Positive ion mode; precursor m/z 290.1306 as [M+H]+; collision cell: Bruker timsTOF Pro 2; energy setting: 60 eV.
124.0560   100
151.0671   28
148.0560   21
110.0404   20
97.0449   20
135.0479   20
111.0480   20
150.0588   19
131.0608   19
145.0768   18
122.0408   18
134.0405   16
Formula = C15H16FN3O2
Groups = amide, benzene ring, pyrazole, aryl fluoride
Smiles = Cc1cc(NC(=O)C2CCCO2)n(-c2ccccc2F)n1
